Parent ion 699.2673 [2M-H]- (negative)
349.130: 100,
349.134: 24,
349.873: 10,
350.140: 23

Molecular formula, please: C19H18N4O3
Instrument: Bruker timsTOF Pro 2
Collision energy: 60 eV
CCS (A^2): 270.9
